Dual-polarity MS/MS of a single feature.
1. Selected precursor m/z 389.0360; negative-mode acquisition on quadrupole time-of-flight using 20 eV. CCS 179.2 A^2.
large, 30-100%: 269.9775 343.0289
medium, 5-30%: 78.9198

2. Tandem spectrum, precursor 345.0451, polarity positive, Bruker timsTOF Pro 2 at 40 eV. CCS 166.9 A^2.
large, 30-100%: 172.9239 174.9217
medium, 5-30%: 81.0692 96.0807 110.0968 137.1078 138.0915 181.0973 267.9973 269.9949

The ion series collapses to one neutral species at 344.0378 from 389.0360 as [M+HCOO]-; 344.0378 from 345.0451 as [M+H]+.
Formula: C13H17BrN2O4
Fragments: from the [M+HCOO]- precursor, 343.0289 C13H16BrN2O4-; 269.9775 C10H9BrNO3-; 78.9198 Br-
Smiles: CNC(=O)CC1(O)CCCN(C(=O)c2ccc(Br)o2)C1
Name: 2-[1-(5-bromofuran-2-carbonyl)-3-hydroxypiperidin-3-yl]-N-methylacetamide
